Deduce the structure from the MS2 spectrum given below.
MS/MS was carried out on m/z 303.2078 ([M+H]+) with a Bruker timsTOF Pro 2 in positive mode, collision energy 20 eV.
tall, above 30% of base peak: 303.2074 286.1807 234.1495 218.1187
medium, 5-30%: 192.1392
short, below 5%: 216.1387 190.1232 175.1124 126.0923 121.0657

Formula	C18H26N2O2
Groups	amide, methoxy, primary amine, benzene ring, pyrrolidine
Smiles	COc1ccccc1CC1CCCN1C(=O)CC1(N)CCC1
